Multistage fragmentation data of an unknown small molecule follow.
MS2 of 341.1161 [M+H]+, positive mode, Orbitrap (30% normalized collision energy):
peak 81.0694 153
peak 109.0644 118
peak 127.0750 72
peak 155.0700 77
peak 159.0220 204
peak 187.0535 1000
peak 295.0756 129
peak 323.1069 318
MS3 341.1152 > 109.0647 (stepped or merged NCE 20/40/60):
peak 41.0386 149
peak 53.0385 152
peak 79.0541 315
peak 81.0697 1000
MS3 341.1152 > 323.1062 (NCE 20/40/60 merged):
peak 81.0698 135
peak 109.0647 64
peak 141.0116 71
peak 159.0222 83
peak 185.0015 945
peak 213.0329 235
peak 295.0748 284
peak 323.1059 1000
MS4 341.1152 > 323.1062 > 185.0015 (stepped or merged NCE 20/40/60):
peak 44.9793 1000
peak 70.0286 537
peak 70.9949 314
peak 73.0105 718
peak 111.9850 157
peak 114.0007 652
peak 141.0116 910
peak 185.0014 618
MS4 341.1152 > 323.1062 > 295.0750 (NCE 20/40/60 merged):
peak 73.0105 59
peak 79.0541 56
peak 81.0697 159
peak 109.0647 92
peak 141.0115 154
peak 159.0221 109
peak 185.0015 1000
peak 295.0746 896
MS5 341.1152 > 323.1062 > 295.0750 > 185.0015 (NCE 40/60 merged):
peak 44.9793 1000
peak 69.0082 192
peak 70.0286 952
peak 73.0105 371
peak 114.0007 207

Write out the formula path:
C15H21N2O5S+ -(C8H12N2O4S)-> C7H9O+
C15H21N2O5S+ -(H2O)-> C15H19N2O4S+ -(C9H14O)-> C6H5N2O3S+
C15H21N2O5S+ -(H2O)-> C15H19N2O4S+ -(C2H4)-> C13H15N2O4S+ -(C7H10O)-> C6H5N2O3S+
Formula	C15H20N2O5S
Smiles	c1(C)nc(NC(=O)C2CCCCC2C(=O)O)sc1C(=O)OCC
